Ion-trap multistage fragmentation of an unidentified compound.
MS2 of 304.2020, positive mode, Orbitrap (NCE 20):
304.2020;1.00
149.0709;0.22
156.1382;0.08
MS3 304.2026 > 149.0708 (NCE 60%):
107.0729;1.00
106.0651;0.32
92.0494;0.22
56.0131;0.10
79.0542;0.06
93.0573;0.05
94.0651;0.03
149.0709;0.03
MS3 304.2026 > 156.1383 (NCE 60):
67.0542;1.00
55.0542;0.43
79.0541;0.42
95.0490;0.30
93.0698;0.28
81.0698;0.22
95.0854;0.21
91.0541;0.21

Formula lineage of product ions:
C17H26N3O2+ -(C9H17NO)-> C8H9N2O+
C17H26N3O2+ -(C8H8N2O)-> C9H18NO+
The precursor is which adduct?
[M+H]+
Elemental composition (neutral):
C17H25N3O2
Resolved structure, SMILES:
Cc1cncc(CNC(=O)N2CCCC3(CCOCC3)C2)c1
